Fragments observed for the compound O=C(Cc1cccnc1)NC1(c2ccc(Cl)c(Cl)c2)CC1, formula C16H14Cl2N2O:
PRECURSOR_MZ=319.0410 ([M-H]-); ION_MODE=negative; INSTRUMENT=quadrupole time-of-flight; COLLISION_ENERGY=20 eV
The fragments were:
strong (>30%): 92.0512 [C6H6N-] 319.0423 [C16H13Cl2N2O-]
medium (5-30%): 118.0296 [C7H4NO-] 197.9886 [C9H6Cl2N-] 200.0041 [C9H8Cl2N-] 225.9832 [C10H6Cl2NO-] 226.9913 [C10H7Cl2NO-]
weak (<5%): 144.9619 [C6H3Cl2-] 164.0285 [C9H7ClN-] 190.0072 [C10H5ClNO-] 317.0253
CCS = 174.3
